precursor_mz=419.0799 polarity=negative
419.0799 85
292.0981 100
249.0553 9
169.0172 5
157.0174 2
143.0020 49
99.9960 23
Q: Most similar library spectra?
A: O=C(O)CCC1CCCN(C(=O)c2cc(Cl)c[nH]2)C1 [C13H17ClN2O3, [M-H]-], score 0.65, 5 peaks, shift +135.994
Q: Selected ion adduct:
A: [M-H]-
Q: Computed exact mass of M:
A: 420.0868
Q: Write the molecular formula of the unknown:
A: C18H18Cl2N6O2
Q: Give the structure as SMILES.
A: Cn1cc(C2CN(C(=O)c3cc(Cl)c[nH]3)CCN2C(=O)c2cc(Cl)c[nH]2)cn1
Q: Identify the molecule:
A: 1,4-bis(4-chloro-1H-pyrrole-2-carbonyl)-2-(1-methyl-1H-pyrazol-4-yl)piperazine
Q: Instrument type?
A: Bruker timsTOF Pro 2
Q: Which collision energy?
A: stepped 20/40/60 eV
Q: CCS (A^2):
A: 197.4
